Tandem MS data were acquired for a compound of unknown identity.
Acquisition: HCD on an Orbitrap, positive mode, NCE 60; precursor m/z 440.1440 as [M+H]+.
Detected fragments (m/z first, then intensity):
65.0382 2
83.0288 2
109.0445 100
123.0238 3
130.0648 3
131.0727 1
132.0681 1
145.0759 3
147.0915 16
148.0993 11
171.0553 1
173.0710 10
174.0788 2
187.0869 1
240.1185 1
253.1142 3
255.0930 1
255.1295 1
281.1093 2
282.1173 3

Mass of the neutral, [M+H]+ basis: 440.1440 - 1.0073 = 439.1367 Da
115 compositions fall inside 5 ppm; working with C23H22FN3O3S (+0.3 ppm; RDBE 14).
Given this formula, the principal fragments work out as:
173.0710 C10H9N2O+, loss of C13H14FNO2S
148.0993 C9H12N2+, loss of C14H11FNO3S
147.0915 C9H11N2+, loss of C14H12FNO3S
130.0648 C9H8N+, loss of C14H15FN2O3S
109.0445 C7H6F+, loss of C16H17N3O3S; fluorobenzyl
The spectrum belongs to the C23H22FN3O3S compound O=C(NCc1ccc(F)cc1)Nc1ccc2c(c1)N(S(=O)(=O)c1ccccc1)CCC2.
